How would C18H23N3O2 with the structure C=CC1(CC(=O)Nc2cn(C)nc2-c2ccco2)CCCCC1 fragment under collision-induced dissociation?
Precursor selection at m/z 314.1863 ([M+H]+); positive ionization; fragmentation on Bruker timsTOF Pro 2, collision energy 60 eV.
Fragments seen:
peakList = [(81.071, 29.4, "C6H9+"), (117.047, 37.3, "C7H5N2+"), (119.061, 43.0, "C7H7N2+"), (131.061, 89.3, "C8H7N2+"), (134.072, 26.9, "C7H8N3+"), (158.072, 57.9, "C9H8N3+"), (162.067, 32.7, "C8H8N3O+"), (176.083, 100.0, "C9H10N3O+")]
